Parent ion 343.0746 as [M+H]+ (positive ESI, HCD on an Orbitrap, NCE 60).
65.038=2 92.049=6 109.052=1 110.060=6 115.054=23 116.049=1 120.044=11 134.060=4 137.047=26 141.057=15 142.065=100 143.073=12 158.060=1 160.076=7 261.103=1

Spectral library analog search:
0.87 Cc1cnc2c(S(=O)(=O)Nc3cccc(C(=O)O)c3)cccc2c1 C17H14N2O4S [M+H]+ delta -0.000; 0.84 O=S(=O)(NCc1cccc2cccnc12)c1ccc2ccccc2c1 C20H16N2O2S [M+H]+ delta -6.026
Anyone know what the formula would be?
C17H14N2O4S
Assign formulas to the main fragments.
143.073 C10H9N+; 142.065 C10H8N+; 137.047 C7H7NO2+
State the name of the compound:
3-(6-methylquinoline-8-sulfonamido)benzoic acid
SMILES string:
Cc1cc(S(=O)(=O)Nc2cccc(C(=O)O)c2)c2ncccc2c1
